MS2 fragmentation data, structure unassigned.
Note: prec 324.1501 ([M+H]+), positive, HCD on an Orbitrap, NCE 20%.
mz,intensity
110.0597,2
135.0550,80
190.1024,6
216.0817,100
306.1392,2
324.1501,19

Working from [M+H]+: M = 324.1501 - 1.0073 = 323.1428 Da.
formula_candidates=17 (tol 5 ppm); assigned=C19H18FN3O; error=-1.8 ppm; rdbe=12
Major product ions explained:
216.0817 C13H11FNO+, loss of C6H8N2
190.1024 C12H13FN+, loss of C7H6N2O
135.0550 C7H7N2O+, loss of C12H12FN
It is 1-ETHYL-4-(4-FLUOROPHENYL)-N-[(PYRIDIN-2-YL)METHYL]-1H-PYRROLE-2-CARBOXAMIDE, C19H18FN3O; SMILES string CCn1cc(-c2ccc(F)cc2)cc1C(=O)NCc1ccccn1.
